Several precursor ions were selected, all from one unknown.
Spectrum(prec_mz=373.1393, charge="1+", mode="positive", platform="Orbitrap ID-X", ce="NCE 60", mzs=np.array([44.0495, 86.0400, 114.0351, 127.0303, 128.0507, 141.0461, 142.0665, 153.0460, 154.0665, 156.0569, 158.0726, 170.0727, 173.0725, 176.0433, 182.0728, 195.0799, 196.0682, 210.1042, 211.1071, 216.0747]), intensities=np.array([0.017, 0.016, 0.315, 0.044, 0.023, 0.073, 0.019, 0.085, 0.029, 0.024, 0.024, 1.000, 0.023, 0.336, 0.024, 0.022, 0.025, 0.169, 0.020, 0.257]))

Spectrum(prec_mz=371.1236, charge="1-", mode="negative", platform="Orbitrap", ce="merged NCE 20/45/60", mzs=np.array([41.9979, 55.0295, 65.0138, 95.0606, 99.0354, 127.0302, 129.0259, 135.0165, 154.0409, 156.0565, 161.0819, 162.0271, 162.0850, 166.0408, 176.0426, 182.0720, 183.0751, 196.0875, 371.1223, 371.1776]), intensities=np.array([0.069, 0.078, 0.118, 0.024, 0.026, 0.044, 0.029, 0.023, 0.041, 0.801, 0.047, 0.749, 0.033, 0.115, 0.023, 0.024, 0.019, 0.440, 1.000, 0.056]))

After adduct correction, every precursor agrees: 372.1320 from 373.1393 as [M+H]+, 372.1309 from 371.1236 as [M-H]-.
{"formula": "C15H16F4N6O", "fragments": "from the [M+H]+ precursor, 216.0747 C9H9F3N3+; 210.1042 C10H13FN3O+; 176.0433 C6H5F3N3+; 170.0727 C7H9FN3O+; 153.0460 C7H6FN2O+", "smiles": "Cc1nc(N(C)CC2CN(c3cc(C(F)(F)F)ncn3)C2)[nH]c(=O)c1F"}
